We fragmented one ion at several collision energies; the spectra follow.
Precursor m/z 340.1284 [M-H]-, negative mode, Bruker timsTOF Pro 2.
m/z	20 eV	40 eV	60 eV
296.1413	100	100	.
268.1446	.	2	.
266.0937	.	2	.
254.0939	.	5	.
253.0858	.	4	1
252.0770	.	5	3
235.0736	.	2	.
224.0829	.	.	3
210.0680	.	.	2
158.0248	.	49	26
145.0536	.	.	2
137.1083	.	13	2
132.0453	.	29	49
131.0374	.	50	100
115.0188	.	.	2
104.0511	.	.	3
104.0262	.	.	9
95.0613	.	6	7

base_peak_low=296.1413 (C17H18N3O2-); base_peak_high=131.0374 (C8H5NO-)
{"formula": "C18H19N3O4", "smiles": "CCCn1nc(C)c(C(=O)Nc2ccc3oc(C(=O)O)cc3c2)c1C"}
